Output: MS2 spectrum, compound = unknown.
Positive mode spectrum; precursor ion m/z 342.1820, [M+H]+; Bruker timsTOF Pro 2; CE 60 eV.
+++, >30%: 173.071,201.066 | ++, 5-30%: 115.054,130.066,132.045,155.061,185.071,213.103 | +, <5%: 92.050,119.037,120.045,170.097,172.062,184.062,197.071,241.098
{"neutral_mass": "341.1739", "precursor_ion": "C19H24N3O3+", "fragments": "213.103 C13H13N2O+; 201.066 C11H9N2O2+; 185.071 C11H9N2O+; 173.071 C10H9N2O+; 155.061 C10H7N2+", "formula": "C19H23N3O3", "rdbe": "10", "groups": "amide; benzene ring; pyrimidine", "name": "3-(3-cyclopropyl-4-oxo-3,4-dihydroquinazolin-2-yl)-N-[(oxolan-2-yl)methyl]propanamide", "smiles": "C1COC(CNC(=O)CCc2nc3ccccc3c(=O)n2C2CC2)C1"}
